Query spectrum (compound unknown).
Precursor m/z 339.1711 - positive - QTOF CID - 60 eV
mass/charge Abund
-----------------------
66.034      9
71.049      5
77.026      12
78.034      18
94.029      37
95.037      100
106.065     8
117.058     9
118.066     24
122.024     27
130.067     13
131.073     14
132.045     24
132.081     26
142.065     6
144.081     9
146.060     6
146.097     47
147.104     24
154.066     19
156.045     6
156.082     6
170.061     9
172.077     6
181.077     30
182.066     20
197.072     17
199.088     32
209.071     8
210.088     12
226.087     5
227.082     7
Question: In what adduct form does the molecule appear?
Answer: [M+H]+
Question: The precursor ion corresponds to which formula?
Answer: C20H23N2O3+
Question: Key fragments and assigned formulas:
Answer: 199.088 C12H11N2O+, 181.077 C12H9N2+, 146.097 C10H12N+, 132.081 C9H10N+, 132.045 C8H6NO+, 122.024 C6H4NO2+, 95.037 C5H5NO+, 94.029 C5H4NO+
Question: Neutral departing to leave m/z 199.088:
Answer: C8H12O2
Question: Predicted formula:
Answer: C20H22N2O3
Question: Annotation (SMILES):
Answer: N1(C(=O)c2ccnc(OC3CCOC3)c2)CC(C)Cc2ccccc21
